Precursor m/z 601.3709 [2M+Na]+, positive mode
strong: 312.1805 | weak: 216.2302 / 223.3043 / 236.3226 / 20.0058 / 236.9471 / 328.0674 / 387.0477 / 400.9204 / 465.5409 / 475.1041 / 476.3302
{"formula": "C15H23N5O", "instrument": "Bruker timsTOF Pro 2", "collision_energy": "40 eV", "ccs": "296.0"}
